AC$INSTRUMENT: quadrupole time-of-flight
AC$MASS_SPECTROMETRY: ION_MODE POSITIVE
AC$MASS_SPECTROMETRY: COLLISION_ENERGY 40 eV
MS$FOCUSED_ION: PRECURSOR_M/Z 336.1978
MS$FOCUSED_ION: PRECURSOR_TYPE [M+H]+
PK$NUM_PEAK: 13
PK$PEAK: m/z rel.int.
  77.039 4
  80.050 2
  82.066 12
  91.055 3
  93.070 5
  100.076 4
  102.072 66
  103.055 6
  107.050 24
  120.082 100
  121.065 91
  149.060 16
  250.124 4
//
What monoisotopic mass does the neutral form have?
335.1897
Determine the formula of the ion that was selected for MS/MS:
C19H27FNO3+
Product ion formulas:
149.060 C9H9O2+; 121.065 C8H9O+; 120.082 C5H11FNO+; 107.050 C7H7O+; 103.055 C5H8FO+; 102.072 C5H9FN+; 93.070 C7H9+; 82.066 C5H8N+
What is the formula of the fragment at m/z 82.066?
C5H8N+
Seeing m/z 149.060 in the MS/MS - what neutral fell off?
C10H18FNO
Proposed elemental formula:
C19H26FNO3
Rings/DBs:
7
Identify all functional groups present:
amide; alcohol; benzene ring; pyrrolidine
Candidate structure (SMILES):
O=C(CCc1cccc(OC2CCCC2)c1)N1CC(F)CC1CO
